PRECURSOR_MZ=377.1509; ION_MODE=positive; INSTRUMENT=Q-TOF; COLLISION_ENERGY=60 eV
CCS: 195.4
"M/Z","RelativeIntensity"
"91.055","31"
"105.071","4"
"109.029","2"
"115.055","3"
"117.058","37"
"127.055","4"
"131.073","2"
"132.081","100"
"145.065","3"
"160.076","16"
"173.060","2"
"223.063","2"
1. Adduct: [M+H]+
2. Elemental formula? C22H20N2O4
3. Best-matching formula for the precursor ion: C22H21N2O4+
4. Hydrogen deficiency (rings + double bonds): 14
5. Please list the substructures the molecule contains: amide; lactam; benzene ring; furan
6. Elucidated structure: N(CCN1C(=O)Cc2ccccc21)C(=O)c1occc1COc1ccccc1
